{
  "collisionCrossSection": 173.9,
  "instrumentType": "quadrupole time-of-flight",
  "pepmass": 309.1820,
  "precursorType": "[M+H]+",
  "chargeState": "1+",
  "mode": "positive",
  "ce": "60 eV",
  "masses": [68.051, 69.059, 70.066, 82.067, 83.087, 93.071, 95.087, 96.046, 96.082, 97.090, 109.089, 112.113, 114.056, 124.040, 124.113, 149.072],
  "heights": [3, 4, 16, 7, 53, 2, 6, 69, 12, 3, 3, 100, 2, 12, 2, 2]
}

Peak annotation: 112.113 C7H14N+, 96.046 C5H6NO+, 83.087 C6H11+
Note: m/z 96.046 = C5H6NO+
What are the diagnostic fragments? 70.066 = pyrrolinium (proline/pyrrolidine immonium)
Predicted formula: C16H24N2O4
Count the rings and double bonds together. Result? 6
Which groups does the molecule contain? ester; amide; pyrrolidine
What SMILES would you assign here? CCOC(=O)C1(C(C)C)CCN(C(=O)Cc2cc(C)on2)C1
